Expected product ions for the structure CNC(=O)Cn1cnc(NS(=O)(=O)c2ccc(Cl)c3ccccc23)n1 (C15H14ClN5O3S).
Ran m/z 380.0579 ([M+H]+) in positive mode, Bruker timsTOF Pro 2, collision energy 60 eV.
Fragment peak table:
high (>30%) at m/z 161.0160 162.0234 97.0511 [C3H5N4+] 126.0468 [C10H6+].
mid (5-30%) at m/z 189.0220 216.0332 149.0161 155.0806.
CCS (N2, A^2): 187.3
